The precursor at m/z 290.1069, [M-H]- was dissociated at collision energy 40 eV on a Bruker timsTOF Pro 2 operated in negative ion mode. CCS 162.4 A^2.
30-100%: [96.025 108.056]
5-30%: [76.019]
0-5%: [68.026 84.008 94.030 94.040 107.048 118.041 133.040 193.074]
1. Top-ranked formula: C13H14FN5O2
2. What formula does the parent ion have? C13H13FN5O2-
3. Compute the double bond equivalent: 9
4. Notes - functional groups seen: amide, pyridine, aryl fluoride
5. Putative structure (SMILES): O=C(NCC1CCC(c2ncn[nH]2)O1)c1ccncc1F
